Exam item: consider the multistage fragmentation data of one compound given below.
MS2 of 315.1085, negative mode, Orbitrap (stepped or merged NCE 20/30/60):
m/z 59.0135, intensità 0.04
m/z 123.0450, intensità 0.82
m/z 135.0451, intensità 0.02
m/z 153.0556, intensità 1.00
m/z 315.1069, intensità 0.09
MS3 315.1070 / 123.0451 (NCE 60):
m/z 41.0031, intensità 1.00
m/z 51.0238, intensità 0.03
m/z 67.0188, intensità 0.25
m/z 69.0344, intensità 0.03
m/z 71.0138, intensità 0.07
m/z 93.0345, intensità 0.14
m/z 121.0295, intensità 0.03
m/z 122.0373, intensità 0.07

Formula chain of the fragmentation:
C14H19O8-, minus C7H12O6 gives C7H7O2-
Adduct: [M-H]-
Formula: C14H20O8
Class: Carbohydrates and carbohydrate conjugates
Smiles: OCC1OC(Oc2ccc(CCO)cc2O)C(O)C(O)C1O
Name: 2-Hydroxy-4-(2-hydroxyethyl)phenyl-beta-D-glucopyranoside
Reported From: Olea europaea
